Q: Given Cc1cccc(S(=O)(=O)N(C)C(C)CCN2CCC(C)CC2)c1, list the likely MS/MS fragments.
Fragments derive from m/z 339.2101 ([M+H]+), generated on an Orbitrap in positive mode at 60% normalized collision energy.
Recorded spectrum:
(44.0494, 10) "C2H6N+";(56.0493, 3) "C3H6N+";(69.0696, 7) "C5H9+";(70.0649, 22) "C4H8N+";(91.0540, 6) "C7H7+";(109.0647, 13);(112.1120, 100) "C7H14N+";(119.0603, 2);(154.1591, 4) "C10H20N+";(155.0162, 8) "C7H7O2S+";(212.0746, 4) "C10H14NO2S+"
